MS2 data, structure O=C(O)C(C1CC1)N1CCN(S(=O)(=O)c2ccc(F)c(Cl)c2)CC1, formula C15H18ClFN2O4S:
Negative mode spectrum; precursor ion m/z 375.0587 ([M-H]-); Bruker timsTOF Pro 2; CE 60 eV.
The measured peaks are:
63.963(2%) O2S-
128.992(100%) C6H3ClF-
147.065(2%)
192.953(64%) C6H3ClFO2S-
207.964(9%) C6H4ClFNO2S-
CCS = 189.2
